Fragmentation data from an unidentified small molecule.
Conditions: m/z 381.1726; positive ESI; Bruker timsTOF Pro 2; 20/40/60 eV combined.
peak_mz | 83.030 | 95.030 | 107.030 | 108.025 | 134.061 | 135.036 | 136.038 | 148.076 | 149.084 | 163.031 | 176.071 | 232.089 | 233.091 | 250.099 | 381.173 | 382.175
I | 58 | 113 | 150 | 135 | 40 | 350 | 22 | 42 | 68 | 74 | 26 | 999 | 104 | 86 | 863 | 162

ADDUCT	[M+H]+
NEUTRAL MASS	380.1649
PRECURSOR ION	C21H22FN4O2+
FORMULA	C21H21FN4O2
RDBE	13
GROUPS	amide; benzene ring; aryl fluoride
SMILES	Cc1ccc2c(c1)OCCN2C(=O)c1nc(C(C)C)n(-c2cccc(F)c2)n1
